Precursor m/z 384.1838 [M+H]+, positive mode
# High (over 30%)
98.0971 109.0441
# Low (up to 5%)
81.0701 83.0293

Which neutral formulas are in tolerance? C22H26ClN3O (+0.2 ppm), C20H22FN5O2 (+2.0 ppm), C17H26ClF4N3 (+3.6 ppm), C15H23ClFN9 (+4.2 ppm); 63 CHNOPSFCl formulas within 10 ppm. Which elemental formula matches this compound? C20H22FN5O2. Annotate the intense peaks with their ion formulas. 109.0441 C7H6F+; 98.0971 C6H12N+; 81.0701 C6H9+. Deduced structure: Cn1cc(-c2nc(C3CCCCCN3C(=O)Cc3ccccc3F)no2)cn1. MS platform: Bruker timsTOF Pro 2. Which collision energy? 60 eV. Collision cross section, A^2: 188.8.
